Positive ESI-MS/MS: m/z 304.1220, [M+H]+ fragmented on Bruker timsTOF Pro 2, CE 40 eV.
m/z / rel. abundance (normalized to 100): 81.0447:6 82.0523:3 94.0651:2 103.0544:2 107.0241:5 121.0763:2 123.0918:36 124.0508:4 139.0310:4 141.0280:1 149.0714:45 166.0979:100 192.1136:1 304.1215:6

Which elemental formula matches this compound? C16H18ClN3O. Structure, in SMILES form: CC(NC(=O)c1cnc2n1CCCC2)c1ccc(Cl)cc1.
